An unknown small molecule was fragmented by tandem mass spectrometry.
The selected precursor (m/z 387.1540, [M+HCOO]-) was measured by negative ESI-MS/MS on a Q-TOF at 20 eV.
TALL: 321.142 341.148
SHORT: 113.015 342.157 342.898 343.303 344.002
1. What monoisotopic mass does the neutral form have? 342.1555
2. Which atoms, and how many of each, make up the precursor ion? C18H22F3N2O4-
3. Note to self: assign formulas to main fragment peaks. 341.148 C17H20F3N2O2-, 321.142 C17H19F2N2O2-
4. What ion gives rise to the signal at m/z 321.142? C17H19F2N2O2-
5. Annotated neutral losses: CH2O2 (formic acid from the adduct) to 341.148
6. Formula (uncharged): C17H21F3N2O2
7. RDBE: 7
8. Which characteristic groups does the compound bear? amide, benzene ring, trifluoromethyl
9. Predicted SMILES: C1CN(C(=O)CNC(=O)c2ccc(C(C)(C)C)cc2)C1C(F)(F)F
10. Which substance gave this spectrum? 4-tert-butyl-N-{2-oxo-2-[2-(trifluoromethyl)azetidin-1-yl]ethyl}benzamide
